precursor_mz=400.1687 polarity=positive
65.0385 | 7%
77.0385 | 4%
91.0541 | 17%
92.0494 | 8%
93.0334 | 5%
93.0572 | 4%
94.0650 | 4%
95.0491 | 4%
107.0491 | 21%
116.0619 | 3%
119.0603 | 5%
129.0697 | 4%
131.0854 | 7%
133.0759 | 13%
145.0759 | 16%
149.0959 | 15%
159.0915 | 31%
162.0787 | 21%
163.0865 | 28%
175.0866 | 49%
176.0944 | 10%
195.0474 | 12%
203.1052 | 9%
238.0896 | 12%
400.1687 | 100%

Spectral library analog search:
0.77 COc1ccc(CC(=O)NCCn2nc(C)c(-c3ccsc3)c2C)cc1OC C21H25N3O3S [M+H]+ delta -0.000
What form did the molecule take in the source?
[M+H]+
Formula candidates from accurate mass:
C21H25N3O3S (-0.6 ppm), C15H28Cl2FN5O2 (+2.5 ppm), C13H24ClF6N5 (-2.6 ppm); 56 CHNOPSFCl formulas within 5 ppm
What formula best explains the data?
C21H25N3O3S
What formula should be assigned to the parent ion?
C21H26N3O3S+
Key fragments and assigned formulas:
175.0866 C10H11N2O+, 163.0865 C9H11N2O+, 162.0787 C9H10N2O+, 159.0915 C10H11N2+, 91.0541 C7H7+
Best-matching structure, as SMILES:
Cc1nn(CCNS(=O)(=O)c2ccc3c(c2)CCCC3)c(C)c1-c1ccco1
MS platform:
Orbitrap ID-X, MSn scans merged into one pseudo-MS2
Collision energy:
NCE 20/40/45/60 merged
